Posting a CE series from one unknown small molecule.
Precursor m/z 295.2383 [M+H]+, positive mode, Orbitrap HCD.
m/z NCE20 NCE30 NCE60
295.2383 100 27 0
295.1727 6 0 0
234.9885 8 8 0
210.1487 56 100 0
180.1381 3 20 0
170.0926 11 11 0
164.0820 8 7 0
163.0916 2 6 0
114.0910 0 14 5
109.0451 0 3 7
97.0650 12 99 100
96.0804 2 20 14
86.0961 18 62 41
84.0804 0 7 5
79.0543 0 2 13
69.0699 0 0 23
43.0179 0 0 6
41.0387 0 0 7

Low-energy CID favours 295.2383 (C17H31N2O2+), whereas high-energy CID favours 97.0650 (C6H9O+).
What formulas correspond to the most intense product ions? 210.1487 C12H20NO2+, 180.1381 C11H18NO+, 114.0910 C6H12NO+, 97.0650 C6H9O+, 96.0804 C6H10N+, 86.0961 C5H12N+, 79.0543 C6H7+, 69.0699 C5H9+
What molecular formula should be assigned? C17H30N2O2
In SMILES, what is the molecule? CC1(C)CC1C(=O)NCC1(N2CCCCC2)CCOCC1
